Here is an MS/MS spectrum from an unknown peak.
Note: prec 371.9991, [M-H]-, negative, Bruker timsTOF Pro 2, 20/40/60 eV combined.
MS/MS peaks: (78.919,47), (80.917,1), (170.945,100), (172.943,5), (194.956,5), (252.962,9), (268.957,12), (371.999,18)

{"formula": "C16H12BrN3O3", "groups": "amide; benzene ring; aryl bromide", "smiles": "c1cc(Br)ccc1OCC(=O)Nc1nonc1-c1ccccc1"}
